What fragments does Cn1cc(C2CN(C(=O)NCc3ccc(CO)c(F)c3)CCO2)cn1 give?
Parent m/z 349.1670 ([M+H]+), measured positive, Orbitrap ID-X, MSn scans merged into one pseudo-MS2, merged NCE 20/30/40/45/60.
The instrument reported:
168.113 (100, C8H14N3O+), 125.071 (38, C6H9N2O+), 95.060 (35, C5H7N2+), 123.079 (33, C6H9N3+), 194.092 (30, C9H12N3O2+), 331.157 (28, C17H20FN4O2+), 44.049 (16, C2H6N+), 111.060 (16, C7H8F+), 241.145 (12, C14H17N4+), 109.045 (12, C7H6F+), 193.108 (10, C9H13N4O+), 109.076 (10, C6H9N2+)
